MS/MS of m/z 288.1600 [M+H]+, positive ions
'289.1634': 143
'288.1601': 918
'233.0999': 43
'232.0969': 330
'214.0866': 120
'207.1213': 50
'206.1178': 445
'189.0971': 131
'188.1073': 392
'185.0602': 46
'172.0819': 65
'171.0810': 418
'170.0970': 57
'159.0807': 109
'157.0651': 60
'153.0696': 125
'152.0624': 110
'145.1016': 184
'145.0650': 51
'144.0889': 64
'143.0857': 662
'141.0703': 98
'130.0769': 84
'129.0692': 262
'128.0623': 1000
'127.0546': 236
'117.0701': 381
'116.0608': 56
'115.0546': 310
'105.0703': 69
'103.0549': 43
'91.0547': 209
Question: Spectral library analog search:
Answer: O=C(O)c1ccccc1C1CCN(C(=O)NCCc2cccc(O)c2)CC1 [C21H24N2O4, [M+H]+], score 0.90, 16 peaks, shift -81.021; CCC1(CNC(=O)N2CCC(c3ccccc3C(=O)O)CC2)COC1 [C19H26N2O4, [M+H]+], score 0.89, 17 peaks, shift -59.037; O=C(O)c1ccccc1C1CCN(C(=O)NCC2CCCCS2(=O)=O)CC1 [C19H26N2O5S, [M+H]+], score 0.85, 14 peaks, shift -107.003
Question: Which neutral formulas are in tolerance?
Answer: C12H24F3NOS (-1.2 ppm), C17H21NO3 (+2.0 ppm), C7H22FN7O2S (-4.3 ppm); 16 CHNOPSFCl formulas within 10 ppm
Question: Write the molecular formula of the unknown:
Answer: C17H21NO3
Question: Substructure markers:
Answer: 91.0547 = benzyl/tropylium
Question: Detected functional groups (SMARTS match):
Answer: carboxylic acid, amide, benzene ring, piperidine
Question: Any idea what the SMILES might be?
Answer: O=C(O)c1ccccc1C1CCN(C(=O)CC2CC2)CC1
Question: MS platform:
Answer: Bruker timsTOF Pro 2
Question: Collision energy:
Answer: 20/40/60 eV combined
Question: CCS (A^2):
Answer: 169.6
